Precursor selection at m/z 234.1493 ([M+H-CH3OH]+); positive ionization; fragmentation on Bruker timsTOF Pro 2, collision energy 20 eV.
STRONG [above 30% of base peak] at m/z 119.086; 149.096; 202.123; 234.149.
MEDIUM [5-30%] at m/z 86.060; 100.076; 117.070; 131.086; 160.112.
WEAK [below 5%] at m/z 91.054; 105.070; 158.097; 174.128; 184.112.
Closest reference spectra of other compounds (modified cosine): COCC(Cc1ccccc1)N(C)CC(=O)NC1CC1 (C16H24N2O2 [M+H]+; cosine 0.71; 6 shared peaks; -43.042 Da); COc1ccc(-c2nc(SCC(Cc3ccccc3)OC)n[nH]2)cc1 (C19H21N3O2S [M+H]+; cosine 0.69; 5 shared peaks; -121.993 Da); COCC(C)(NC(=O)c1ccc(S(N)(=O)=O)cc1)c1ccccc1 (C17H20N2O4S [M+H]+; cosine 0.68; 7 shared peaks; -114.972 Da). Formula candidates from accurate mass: C8H23N7OS (-0.9 ppm), C15H23NO3 (+1.7 ppm), C8H20FN7O2 (+7.5 ppm), C13H20FN5 (-7.7 ppm); 8 CHNOPSFCl formulas within 10 ppm. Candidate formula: C15H23NO3. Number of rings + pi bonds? 5. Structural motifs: methoxy; tertiary amine; benzene ring; morpholine. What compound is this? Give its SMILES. COC(CN1CCOC(c2ccccc2C)C1)OC.
